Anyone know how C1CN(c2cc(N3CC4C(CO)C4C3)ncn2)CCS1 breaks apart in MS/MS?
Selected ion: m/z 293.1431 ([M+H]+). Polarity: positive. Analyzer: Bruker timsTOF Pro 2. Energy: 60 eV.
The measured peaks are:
- +++, above 30% of base peak: 77.039,123.067,135.068,141.024,149.083,169.055,197.086,221.087
- ++, 5-30%: 79.055,93.045,110.072,119.049,120.056,134.072,137.083,153.023,153.048,161.083,181.055,209.087
Collision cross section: 174.5
